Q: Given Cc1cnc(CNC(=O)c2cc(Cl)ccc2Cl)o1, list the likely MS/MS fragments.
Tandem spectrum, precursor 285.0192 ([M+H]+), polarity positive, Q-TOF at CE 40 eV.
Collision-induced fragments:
S [>30%] at m/z 144.961 172.956.
M [5-30%] at m/z 96.045 172.969.
W [<5%] at m/z 108.984.
Collision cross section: 160.2
